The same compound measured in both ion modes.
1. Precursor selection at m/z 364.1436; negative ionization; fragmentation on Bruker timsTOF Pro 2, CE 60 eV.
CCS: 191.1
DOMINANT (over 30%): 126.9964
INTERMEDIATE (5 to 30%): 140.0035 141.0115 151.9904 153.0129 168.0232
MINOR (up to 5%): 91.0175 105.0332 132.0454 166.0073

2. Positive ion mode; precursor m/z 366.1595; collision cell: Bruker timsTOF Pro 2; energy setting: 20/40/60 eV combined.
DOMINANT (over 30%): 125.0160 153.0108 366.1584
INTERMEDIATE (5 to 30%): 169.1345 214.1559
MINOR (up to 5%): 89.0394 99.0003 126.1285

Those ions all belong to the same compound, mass 365.1509 from 364.1436 as [M-H]-, 365.1522 from 366.1595 as [M+H]+.
Question: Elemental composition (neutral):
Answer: C18H24ClN3O3
Question: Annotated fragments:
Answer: from the [M+H]+ precursor, 214.1559 C10H20N3O2+, 169.1345 C9H17N2O+, 153.0108 C8H6ClO+, 125.0160 C7H6Cl+, 89.0394 C7H5+
Question: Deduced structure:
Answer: O=C(NCCCC1CCNCC1)C(=O)NC1COc2ccc(Cl)cc21
